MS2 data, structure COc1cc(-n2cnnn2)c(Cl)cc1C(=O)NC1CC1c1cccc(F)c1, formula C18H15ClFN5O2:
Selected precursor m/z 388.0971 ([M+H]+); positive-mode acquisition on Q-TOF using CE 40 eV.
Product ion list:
- [209.0117,100]
- [193.9880,54]
- [184.0167,81] <C8H7ClNO2+>
- [183.0306,33] <C9H3N4O+>
- [179.0019,38]
- [175.0513,95]
- [168.0097,57]
- [109.0444,28] <C7H6F+>
Ion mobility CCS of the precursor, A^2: 182.3
